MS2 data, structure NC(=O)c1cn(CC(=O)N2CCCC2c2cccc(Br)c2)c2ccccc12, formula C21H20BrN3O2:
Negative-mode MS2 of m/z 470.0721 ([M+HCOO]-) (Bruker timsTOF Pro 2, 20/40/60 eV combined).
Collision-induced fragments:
MZ:
78.919; 130.066; 159.056; 171.057; 173.073; 249.986; 424.066; 470.073
int:
11; 15; 5; 9; 3; 22; 100; 33
ion:
Br-; C9H8N-; C9H7N2O-; C10H7N2O-; C10H9N2O-; C11H9BrNO-; C21H19BrN3O2-; -
